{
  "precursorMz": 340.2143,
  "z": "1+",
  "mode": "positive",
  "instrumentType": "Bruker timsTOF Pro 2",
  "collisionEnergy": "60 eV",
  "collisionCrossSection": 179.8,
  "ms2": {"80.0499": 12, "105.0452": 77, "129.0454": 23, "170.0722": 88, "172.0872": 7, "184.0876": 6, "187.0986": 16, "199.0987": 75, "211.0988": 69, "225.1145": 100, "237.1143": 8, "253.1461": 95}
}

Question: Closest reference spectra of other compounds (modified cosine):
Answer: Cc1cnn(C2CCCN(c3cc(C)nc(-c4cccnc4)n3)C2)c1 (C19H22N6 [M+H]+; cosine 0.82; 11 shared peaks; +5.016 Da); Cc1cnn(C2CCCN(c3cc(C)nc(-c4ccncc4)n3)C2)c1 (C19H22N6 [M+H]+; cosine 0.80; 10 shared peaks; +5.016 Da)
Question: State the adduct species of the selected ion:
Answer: [M+H]+
Question: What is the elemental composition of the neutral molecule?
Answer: C19H25N5O
Question: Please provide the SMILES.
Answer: Cc1cc(N2CCCC2CN2CCOCC2)nc(-c2ccncc2)n1
